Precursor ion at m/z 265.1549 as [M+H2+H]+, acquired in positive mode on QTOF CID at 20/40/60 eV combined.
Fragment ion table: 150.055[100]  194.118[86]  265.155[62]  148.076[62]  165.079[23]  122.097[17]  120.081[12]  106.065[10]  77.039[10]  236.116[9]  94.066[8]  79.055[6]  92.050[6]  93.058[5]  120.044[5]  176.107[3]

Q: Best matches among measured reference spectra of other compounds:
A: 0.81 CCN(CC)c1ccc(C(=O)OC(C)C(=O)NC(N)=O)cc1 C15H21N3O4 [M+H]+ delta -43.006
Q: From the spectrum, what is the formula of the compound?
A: C14H18N2O3
Q: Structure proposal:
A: O=C1CN(C(=O)CCCOc2ccccc2)CCN1
